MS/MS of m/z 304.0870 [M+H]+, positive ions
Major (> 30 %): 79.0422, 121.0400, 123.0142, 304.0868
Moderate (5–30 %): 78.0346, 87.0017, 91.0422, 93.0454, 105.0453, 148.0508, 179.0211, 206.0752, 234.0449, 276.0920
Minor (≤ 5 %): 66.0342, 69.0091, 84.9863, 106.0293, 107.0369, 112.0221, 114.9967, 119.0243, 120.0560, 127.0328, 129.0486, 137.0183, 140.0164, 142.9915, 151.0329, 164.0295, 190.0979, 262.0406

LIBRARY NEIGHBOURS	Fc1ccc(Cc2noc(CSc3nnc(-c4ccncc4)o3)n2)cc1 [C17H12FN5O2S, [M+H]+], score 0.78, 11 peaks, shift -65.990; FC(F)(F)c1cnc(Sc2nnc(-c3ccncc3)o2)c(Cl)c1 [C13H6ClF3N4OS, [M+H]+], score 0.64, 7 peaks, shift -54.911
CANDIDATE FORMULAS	C8H16F3N5S2 (-0.7 ppm), C13H13N5O2S (+2.4 ppm), C10H12ClF2N7 (-4.5 ppm), C16H15FNO2P (-9.0 ppm); 50 CHNOPSFCl formulas within 10 ppm
FORMULA	C13H13N5O2S
RDBE	10
SMILES	CCCc1noc(CSc2nnc(-c3ccncc3)o2)n1
INSTRUMENT	Bruker timsTOF Pro 2
COLLISION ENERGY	stepped 20/40/60 eV
CCS	179.5
